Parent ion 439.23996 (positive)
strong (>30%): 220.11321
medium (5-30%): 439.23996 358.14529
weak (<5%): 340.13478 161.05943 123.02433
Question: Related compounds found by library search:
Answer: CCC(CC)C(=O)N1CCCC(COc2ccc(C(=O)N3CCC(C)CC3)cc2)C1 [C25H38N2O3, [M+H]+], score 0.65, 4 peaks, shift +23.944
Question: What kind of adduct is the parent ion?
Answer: [M+H]+
Question: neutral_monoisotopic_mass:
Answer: 438.2319
Question: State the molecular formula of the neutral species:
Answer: C26H31FN2O3
Question: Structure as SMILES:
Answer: C(=O)(c1ccccc1F)N1CCCC(COc2ccc(C(=O)N3CCC(C)CC3)cc2)C1
Question: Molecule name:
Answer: 1-(2-FLUOROBENZOYL)-3-{[4-(4-METHYLPIPERIDINE-1-CARBONYL)PHENOXY]METHYL}PIPERIDINE
Question: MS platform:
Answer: Orbitrap ID-X
Question: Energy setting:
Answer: NCE 30
